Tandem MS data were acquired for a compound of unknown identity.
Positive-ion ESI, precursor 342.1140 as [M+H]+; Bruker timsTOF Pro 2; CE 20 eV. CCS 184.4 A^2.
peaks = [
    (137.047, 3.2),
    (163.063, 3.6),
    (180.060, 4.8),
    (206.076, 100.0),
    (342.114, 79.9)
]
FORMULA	C15H15N7OS
SMILES	Cc1sc2ncnc(NC(C)c3nnc4c(=O)[nH]ccn34)c2c1C
